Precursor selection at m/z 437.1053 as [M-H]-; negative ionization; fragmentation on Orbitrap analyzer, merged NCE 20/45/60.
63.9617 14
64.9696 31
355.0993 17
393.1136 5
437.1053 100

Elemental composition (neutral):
C19H23ClN4O4S
What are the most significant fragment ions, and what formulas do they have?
355.0993 C15H20ClN4O2S-, 64.9696 HO2S-
Canonical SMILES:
Cc1nn2c(c1-c1ccc(Cl)c(S(=O)(=O)NCCC(C)C)c1)NC(=O)CCC2=O
